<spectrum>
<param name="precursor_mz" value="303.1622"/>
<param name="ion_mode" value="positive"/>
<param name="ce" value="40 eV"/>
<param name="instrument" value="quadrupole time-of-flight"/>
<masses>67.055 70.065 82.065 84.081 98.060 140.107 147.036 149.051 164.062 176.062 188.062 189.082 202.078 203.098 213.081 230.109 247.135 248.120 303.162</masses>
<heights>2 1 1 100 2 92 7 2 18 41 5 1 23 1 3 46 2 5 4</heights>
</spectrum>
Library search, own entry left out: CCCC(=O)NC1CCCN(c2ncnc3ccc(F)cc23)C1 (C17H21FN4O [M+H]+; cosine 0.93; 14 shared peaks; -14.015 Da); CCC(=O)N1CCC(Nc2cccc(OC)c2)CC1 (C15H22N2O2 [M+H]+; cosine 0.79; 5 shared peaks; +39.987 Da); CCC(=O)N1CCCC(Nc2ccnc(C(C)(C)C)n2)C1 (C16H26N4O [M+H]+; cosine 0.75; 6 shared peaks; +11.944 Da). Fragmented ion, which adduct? [M+H]+. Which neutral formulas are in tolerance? C18H23ClN2 (-0.2 ppm), C16H19FN4O (+2.1 ppm), C16H27FS2 (+3.6 ppm); 24 CHNOPSFCl formulas within 10 ppm. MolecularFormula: C16H19FN4O. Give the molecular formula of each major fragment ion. 230.109 C13H13FN3+, 202.078 C11H9FN3+, 176.062 C9H7FN3+, 140.107 C8H14NO+, 84.081 C5H10N+. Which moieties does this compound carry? amide; benzene ring; piperidine; pyrimidine; aryl fluoride. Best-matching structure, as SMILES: CCC(=O)NC1CCCN(c2ncnc3ccc(F)cc23)C1. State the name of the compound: N-[1-(6-fluoroquinazolin-4-yl)piperidin-3-yl]propanamide.
